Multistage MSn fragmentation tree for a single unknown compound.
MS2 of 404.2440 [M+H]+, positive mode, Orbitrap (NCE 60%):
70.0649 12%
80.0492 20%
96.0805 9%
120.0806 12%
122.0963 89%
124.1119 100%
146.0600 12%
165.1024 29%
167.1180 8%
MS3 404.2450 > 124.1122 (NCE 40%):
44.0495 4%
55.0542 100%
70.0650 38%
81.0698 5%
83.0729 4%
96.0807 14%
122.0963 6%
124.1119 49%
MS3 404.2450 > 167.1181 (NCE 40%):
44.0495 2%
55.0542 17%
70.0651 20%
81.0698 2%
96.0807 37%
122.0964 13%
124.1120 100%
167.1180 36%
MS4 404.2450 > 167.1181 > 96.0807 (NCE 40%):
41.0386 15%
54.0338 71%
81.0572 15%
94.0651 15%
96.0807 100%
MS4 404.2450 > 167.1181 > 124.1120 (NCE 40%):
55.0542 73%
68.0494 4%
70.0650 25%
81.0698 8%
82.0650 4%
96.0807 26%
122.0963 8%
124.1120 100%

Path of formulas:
C24H30N5O+ -(C16H16N4O)-> C8H14N+
C24H30N5O+ -(C15H15N3)-> C9H15N2O+ -(C3H5NO)-> C6H10N+
C24H30N5O+ -(C15H15N3)-> C9H15N2O+ -(CHNO)-> C8H14N+
Elemental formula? C24H29N5O. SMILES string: c1nc2ccccc2n1Cc1cccc(CNC(=O)NC2CCN3CCCC3C2)c1.
